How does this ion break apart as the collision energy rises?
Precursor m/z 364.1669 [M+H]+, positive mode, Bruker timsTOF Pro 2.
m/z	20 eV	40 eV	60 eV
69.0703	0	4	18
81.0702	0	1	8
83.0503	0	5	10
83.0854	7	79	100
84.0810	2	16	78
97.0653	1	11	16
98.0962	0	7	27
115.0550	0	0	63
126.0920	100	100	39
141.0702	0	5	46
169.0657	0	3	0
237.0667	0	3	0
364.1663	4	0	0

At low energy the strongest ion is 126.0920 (C7H12NO+), but at high energy 83.0854 (C6H11+) outgrows it.
What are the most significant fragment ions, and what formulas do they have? 141.0702 C11H9+; 126.0920 C7H12NO+; 98.0962 C6H12N+; 97.0653 C6H9O+; 84.0810 C5H10N+; 83.0854 C6H11+; 69.0703 C5H9+
Elemental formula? C21H21N3O3
Any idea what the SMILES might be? CC1CCN(C(=O)c2nc(-c3cccc(Oc4ccccc4)c3)no2)CC1
